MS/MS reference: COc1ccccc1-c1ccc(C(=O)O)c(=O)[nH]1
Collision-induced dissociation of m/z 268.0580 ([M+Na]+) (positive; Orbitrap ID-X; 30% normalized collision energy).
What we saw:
less abundant (5-30%)	185.0454; 227.0560 [C11H10NNaO3+]; 156.0190
abundant (>30%)	250.0471 [C13H9NNaO3+]; 268.0575 [C13H11NNaO4+]; 167.0350
